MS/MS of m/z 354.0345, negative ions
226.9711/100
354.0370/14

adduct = [M-H]-
formula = C15H18BrNO4
precursor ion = C15H17BrNO4-
smiles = C(=O)(O)CC1CN(C(=O)CCc2cccc(Br)c2)CCO1
instrument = Bruker timsTOF Pro 2
collision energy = 20 eV
ccs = 184.6
